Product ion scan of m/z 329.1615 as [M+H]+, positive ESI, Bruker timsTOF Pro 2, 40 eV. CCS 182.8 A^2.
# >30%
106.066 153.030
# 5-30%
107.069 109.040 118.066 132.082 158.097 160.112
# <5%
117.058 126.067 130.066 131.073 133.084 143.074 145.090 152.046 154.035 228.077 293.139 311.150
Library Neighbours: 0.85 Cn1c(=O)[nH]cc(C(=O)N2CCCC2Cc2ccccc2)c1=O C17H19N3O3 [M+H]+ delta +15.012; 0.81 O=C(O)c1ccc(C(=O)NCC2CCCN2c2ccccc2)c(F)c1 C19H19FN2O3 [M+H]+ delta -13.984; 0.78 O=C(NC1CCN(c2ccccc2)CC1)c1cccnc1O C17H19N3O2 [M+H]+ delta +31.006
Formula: C17H20N4O3
Precursor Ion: C17H21N4O3+
Fragments: 153.030 C6H5N2O3+; 132.082 C9H10N+; 106.066 C7H8N+
Smiles: Cn1nc(C(=O)O)cc1C(=O)NCCC1CCc2ccccc2N1
